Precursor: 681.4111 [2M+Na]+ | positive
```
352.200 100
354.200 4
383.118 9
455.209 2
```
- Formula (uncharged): C19H27N3O2
- Fragment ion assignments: 352.200 C19H27N3NaO2+
- Instrument: Bruker timsTOF Pro 2
- CE: 40 eV
- CCS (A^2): 255.9
